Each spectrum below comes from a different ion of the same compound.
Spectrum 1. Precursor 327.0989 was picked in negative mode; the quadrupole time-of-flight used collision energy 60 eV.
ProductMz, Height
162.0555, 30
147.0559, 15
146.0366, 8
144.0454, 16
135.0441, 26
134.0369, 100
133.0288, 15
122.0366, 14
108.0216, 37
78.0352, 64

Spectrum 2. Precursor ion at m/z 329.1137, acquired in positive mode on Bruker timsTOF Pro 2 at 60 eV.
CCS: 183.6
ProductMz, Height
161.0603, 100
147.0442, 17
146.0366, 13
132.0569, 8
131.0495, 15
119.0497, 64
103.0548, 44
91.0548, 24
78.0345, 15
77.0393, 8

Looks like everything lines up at 328.1062 from 327.0989 as [M-H]-, 328.1064 from 329.1137 as [M+H]+ neutral.
1. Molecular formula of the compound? C17H16N2O5
2. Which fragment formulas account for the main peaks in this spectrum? from the [M-H]- precursor, 162.0555 C9H8NO2-, 144.0454 C9H6NO-, 134.0369 C8H6O2-, 108.0216 C6H4O2-, 78.0352 C5H4N-
3. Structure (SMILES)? COc1cccc2c1OCC(NC(=O)c1ccc(C(=O)O)nc1)C2
4. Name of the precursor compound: 5-[(8-methoxy-3,4-dihydro-2H-1-benzopyran-3-yl)carbamoyl]pyridine-2-carboxylic acid
